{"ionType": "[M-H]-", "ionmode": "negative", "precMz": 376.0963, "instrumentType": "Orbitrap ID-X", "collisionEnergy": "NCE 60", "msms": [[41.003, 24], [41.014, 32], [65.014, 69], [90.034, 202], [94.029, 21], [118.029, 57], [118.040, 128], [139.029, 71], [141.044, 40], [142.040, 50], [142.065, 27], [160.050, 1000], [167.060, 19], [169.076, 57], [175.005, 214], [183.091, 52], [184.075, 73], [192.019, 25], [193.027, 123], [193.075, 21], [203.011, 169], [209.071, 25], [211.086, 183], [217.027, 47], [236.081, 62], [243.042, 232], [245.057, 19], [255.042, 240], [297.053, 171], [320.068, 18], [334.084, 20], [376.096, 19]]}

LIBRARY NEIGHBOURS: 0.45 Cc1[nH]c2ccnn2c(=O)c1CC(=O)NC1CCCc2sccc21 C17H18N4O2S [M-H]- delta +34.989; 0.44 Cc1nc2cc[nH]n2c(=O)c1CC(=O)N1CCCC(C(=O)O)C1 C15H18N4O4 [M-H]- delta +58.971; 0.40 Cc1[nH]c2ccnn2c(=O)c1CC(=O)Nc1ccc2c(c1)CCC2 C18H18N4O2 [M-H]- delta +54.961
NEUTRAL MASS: 377.1043
FORMULA: C20H16ClN5O
GROUPS: ketone, guanidine, benzene ring, pyridine, aryl chloride
SMILES: O=C1CCCC2=C1C(c1ccccc1Cl)N1NC(c3ccncc3)=NC1=N2
